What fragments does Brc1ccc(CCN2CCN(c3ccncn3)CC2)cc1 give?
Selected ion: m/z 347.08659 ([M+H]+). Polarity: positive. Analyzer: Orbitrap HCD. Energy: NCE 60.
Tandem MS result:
# Product m/z, Int., ion
81.04455, 17, C4H5N2+
95.06021, 28, C5H7N2+
104.06190, 37, C8H8+
122.07113, 100, C6H8N3+
123.07892, 18, C6H9N3+
148.08682, 12, C8H10N3+
150.10247, 11, C8H12N3+
182.98038, 35, C8H8Br+
